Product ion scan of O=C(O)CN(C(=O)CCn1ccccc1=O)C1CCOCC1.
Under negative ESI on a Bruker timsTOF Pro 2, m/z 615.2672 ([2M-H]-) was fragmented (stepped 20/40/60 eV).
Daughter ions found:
30-100% at m/z 307.130; 212.095; 94.031.
5-30% at m/z 158.081; 168.102; 158.086; 140.109.
CCS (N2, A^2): 245.3
